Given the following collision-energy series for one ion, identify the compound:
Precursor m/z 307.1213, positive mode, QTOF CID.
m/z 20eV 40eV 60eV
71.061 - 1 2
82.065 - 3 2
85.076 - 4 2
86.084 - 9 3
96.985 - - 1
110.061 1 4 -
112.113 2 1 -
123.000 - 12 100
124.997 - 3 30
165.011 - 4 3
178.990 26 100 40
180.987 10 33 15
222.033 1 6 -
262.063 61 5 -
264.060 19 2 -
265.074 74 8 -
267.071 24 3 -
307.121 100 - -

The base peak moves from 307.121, C16H20ClN2O2+, at the lowest energy to 123.000, C7H4Cl+, at the highest.
adduct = [M+H]+
formula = C16H19ClN2O2
smiles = CC1CN(C(=O)c2cc3cc(Cl)ccc3o2)CC1N(C)C
